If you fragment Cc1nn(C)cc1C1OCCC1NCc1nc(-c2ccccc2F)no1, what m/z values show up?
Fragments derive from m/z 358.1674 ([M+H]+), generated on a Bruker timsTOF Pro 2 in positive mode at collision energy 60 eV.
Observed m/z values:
68.050 (int. 7) "C4H6N+"; 94.065 (int. 13) "C6H8N+"; 97.077 (int. 10) "C5H9N2+"; 106.065 (int. 7) "C7H8N+"; 109.076 (int. 100) "C6H9N2+"; 119.060 (int. 6) "C7H7N2+"; 121.076 (int. 7) "C7H9N2+"; 123.092 (int. 17) "C7H11N2+"; 133.076 (int. 8) "C8H9N2+"; 135.092 (int. 9) "C8H11N2+"; 147.092 (int. 9) "C9H11N2+"; 148.088 (int. 13)
Collision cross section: 173.5
